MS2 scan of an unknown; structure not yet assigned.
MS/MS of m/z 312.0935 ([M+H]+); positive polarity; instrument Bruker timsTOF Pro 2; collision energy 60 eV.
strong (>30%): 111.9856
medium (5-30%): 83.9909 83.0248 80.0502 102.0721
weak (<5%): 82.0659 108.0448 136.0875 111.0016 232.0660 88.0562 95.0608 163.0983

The [M+H]+ assignment implies a neutral mass of 312.0935 - 1.0073 = 311.0862 Da.
53 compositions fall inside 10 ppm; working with C12H14FN5O2S (+3.2 ppm; RDBE 8).
Given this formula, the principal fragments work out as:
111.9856 C4H2NOS+, loss of C8H13FN4O
108.0448 C6H6NO+, loss of C6H9FN4OS
102.0721 C5H9FN+, loss of C7H6N4O2S
82.0659 C5H8N+, loss of C7H7FN4O2S
Matched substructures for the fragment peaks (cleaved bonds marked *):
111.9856 *C(=O)c1cscn1
102.0721 *CC1CC(F)CN1*
Everything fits Cc1nnc(N2CC(F)CC2CNC(=O)c2cscn2)o1, a C12H14FN5O2S molecule.
